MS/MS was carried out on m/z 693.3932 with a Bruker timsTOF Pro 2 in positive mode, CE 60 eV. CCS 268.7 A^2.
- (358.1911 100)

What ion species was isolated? [2M+Na]+
Proposed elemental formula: C18H26FN3O2
